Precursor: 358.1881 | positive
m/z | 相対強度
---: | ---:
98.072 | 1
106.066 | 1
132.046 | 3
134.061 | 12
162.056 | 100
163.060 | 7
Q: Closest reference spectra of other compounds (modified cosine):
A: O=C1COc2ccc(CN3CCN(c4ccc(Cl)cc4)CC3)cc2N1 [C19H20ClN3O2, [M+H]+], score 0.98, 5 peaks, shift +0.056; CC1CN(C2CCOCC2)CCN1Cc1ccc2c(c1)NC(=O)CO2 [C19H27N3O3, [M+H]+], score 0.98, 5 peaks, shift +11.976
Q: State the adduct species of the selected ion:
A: [M+H]+
Q: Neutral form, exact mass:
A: 357.1801
Q: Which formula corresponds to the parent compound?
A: C18H23N5O3
Q: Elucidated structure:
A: Cn1cnnc1CC1(O)CCCN(Cc2ccc3c(c2)NC(=O)CO3)C1
Q: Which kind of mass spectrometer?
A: Bruker timsTOF Pro 2
Q: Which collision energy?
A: 40 eV
Q: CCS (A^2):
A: 185.3
